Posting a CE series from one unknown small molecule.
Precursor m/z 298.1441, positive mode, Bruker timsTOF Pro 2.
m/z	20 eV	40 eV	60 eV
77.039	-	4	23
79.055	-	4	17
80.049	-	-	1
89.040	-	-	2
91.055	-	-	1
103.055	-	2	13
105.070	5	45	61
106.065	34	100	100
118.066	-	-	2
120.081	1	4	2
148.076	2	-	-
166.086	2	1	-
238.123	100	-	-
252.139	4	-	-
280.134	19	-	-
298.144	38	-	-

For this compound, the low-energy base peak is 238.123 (C16H16NO+) and the high-energy base peak is 106.065 (C7H8N+).
ADDUCT	[M+H]+
FRAGMENTS	280.134 C18H18NO2+, 238.123 C16H16NO+, 106.065 C7H8N+, 105.070 C8H9+, 103.055 C8H7+, 79.055 C6H7+, 77.039 C6H5+
FORMULA	C18H19NO3
SMILES	Cc1ccc(CC(=O)Nc2ccc(CCC(=O)O)cc2)cc1
